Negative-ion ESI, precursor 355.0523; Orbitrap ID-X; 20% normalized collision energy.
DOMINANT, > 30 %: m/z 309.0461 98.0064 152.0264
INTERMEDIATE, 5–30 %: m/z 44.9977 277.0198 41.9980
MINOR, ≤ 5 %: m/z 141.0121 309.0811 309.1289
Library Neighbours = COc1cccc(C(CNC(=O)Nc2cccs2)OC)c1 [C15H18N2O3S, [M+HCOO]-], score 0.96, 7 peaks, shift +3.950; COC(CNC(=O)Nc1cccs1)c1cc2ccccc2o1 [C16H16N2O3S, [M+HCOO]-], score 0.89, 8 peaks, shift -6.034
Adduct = [M+HCOO]-
Formula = C14H15ClN2O2S
Fragments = 309.0461 C14H14ClN2O2S-, 277.0198 C13H10ClN2OS-, 98.0064 C4H4NS-
Groups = methoxy, urea, benzene ring, thiophene, aryl chloride
Smiles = C(NC(=O)Nc1cccs1)C(OC)c1ccccc1Cl
